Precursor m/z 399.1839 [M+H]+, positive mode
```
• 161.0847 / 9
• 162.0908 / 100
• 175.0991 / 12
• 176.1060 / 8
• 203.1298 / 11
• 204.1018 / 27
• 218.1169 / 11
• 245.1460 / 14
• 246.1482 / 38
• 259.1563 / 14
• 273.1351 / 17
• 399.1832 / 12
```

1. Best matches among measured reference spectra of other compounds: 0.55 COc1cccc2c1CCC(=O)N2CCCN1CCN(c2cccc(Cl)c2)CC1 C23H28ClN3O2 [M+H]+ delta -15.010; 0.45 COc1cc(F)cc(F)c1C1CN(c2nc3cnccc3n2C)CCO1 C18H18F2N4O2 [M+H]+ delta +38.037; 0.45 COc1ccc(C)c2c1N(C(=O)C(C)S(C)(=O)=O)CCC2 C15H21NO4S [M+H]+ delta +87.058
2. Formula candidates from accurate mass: C18H30ClF3N2S (-1.0 ppm), C21H23FN4O3 (+3.0 ppm), C19H33Cl2FO3 (-6.2 ppm), C14H28F2N6OS2 (+8.1 ppm); 101 CHNOPSFCl formulas within 10 ppm
3. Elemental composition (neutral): C21H23FN4O3
4. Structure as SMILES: Cc1c(C)n(CC2CCCO2)c2ncnc(NC(=O)COc3ccccc3F)c12
5. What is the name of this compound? N-{5,6-dimethyl-7-[(oxolan-2-yl)methyl]-7H-pyrrolo[2,3-d]pyrimidin-4-yl}-2-(2-fluorophenoxy)acetamide
6. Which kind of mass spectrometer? Bruker timsTOF Pro 2
7. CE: 40 eV
